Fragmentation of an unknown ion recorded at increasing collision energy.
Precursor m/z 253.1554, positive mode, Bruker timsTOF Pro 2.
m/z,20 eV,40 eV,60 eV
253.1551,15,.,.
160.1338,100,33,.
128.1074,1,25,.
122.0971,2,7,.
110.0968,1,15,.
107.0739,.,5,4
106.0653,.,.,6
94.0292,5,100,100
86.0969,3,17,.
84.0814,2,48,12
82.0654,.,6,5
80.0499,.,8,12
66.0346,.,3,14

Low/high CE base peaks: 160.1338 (C8H18NO2+) / 94.0292 (C5H4NO+).
- Ionization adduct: [M+H]+
- Assign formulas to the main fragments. 160.1338 C8H18NO2+, 128.1074 C7H14NO+, 110.0968 C7H12N+, 94.0292 C5H4NO+, 86.0969 C5H12N+, 84.0814 C5H10N+, 80.0499 C5H6N+, 66.0346 C4H4N+
- Proposed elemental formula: C13H20N2O3
- Which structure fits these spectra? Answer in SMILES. COCC1CN(C(=O)c2ccc[nH]2)CC(C)(C)O1
